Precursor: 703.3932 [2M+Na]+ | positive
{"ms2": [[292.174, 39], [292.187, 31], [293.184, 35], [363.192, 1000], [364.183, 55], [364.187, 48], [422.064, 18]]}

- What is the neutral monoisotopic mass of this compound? 340.2012
- Which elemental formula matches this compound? C18H24N6O
- Which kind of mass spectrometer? Bruker timsTOF Pro 2
- Collision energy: 20 eV
- CCS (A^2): 253.3
